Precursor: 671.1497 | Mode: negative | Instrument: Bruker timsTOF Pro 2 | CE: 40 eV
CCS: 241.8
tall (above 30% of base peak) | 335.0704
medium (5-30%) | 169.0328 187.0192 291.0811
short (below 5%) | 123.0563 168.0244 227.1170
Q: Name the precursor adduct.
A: [2M-H]-
Q: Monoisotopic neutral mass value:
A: 336.0780
Q: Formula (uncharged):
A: C15H16N2O5S
Q: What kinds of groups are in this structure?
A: carboxylic acid, sulfonamide, benzene ring, pyridine
Q: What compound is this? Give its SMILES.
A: O=S(=O)(Nc1ccc(=O)n(C)c1)c1cc(C(=O)O)c(C)cc1C
